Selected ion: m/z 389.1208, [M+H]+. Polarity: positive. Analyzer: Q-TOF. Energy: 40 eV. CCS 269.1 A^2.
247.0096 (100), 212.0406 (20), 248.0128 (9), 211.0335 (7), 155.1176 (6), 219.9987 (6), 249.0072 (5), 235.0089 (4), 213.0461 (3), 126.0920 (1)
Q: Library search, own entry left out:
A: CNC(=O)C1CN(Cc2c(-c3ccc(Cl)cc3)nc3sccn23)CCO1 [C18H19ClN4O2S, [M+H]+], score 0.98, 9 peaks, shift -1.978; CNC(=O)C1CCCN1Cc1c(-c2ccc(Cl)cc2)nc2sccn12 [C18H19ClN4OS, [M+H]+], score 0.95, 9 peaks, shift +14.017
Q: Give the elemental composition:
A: C19H21ClN4OS
Q: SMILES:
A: NC(=O)CC1CCCN(Cc2c(-c3ccc(Cl)cc3)nc3sccn23)C1
